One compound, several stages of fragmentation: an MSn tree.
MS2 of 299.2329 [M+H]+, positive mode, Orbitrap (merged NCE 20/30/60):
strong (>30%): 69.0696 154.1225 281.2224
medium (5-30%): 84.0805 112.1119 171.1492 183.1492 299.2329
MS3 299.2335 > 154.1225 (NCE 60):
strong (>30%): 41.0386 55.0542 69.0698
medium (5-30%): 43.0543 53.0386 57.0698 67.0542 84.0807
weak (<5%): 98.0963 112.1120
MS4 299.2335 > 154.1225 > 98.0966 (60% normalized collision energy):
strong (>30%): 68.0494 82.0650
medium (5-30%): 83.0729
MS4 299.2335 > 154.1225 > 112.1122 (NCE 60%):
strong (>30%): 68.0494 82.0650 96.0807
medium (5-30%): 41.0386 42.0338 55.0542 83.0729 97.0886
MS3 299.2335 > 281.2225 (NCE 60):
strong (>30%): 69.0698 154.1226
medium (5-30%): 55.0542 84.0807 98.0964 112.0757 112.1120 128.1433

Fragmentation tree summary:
C16H31N2O3+ -(C7H15NO2)-> C9H16NO+ -(C3H4O)-> C6H12N+
C16H31N2O3+ -(C7H15NO2)-> C9H16NO+ -(C2H2O)-> C7H14N+
C16H31N2O3+ -(H2O)-> C16H29N2O2+
Question: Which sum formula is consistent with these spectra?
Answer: C16H30N2O3
Question: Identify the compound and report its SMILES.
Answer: CC1(C)CCCN(C(=O)NCCC2(O)CCOCC2)CC1
